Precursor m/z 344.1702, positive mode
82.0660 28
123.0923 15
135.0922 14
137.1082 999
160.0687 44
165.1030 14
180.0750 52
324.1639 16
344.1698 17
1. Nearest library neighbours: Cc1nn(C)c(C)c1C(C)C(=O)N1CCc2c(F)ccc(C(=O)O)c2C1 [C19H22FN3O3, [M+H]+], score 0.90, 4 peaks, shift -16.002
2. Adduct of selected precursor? [M+H]+
3. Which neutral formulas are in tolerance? C12H30ClN5S2 (-0.6 ppm), C15H20F3N5O (+2.7 ppm), C13H26FNO8 (-3.9 ppm); 41 CHNOPSFCl formulas within 10 ppm
4. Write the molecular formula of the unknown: C15H20F3N5O
5. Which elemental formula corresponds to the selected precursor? C15H21F3N5O+
6. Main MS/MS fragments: 180.0750 C6H9F3N3+
7. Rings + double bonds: 7
8. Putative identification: N-[1,4-dimethyl-3-(trifluoromethyl)-1H-pyrazol-5-yl]-2-(1,3,5-trimethyl-1H-pyrazol-4-yl)propanamide
9. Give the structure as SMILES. Cc1nn(C)c(C)c1C(C)C(=O)Nc1c(C)c(C(F)(F)F)nn1C
10. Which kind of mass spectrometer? Bruker timsTOF Pro 2
11. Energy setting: 40 eV
12. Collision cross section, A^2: 172.3
